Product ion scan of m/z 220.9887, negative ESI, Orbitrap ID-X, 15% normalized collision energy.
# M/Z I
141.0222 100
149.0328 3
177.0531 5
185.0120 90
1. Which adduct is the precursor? [M+Cl]-
2. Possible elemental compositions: C6H7N2O3P (-0.7 ppm), C7H7ClN2O2 (-1.6 ppm), C5H3FN4O3 (+2.0 ppm), C5H11FO2S2 (+4.6 ppm)
3. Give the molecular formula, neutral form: C7H7ClN2O2
4. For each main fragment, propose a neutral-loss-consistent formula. 185.0120 C7H6ClN2O2-; 141.0222 C6H6ClN2-
5. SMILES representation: O=C(O)c1n[nH]c(C2CC2)c1Cl
